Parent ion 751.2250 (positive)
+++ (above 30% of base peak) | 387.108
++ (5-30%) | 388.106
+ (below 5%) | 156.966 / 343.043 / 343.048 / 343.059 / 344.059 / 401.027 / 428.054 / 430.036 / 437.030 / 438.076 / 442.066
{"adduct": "[2M+Na]+", "formula": "C19H16N4O4", "smiles": "Cc1cc(=O)[nH]c(-c2cccc(NC(=O)c3cccc(C)c3[N+](=O)[O-])c2)n1", "name": "3-methyl-N-[3-(4-methyl-6-oxo-1,6-dihydropyrimidin-2-yl)phenyl]-2-nitrobenzamide", "instrument": "Bruker timsTOF Pro 2", "collision_energy": "20/40/60 eV combined"}
